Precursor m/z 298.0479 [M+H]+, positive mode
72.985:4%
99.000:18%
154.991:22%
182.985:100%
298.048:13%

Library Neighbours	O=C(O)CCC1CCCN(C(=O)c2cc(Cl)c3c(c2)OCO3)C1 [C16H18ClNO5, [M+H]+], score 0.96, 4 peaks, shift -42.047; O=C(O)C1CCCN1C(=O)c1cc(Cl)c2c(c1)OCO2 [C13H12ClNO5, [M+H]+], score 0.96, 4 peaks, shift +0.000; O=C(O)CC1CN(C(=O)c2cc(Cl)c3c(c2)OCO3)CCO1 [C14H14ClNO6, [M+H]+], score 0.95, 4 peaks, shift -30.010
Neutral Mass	297.0404
Formula	C13H12ClNO5
Fragments	182.985 C8H4ClO3+, 154.991 C7H4ClO2+, 99.000 C5H4Cl+
Groups	carboxylic acid; amide; benzene ring; pyrrolidine; aryl chloride
Name	1-(7-chloro-1,3-dioxaindane-5-carbonyl)pyrrolidine-3-carboxylic acid
Smiles	O=C(O)C1CCN(C(=O)c2cc(Cl)c3c(c2)OCO3)C1
Instrument	Bruker timsTOF Pro 2
Collision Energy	stepped 20/40/60 eV
Ccs	164.3
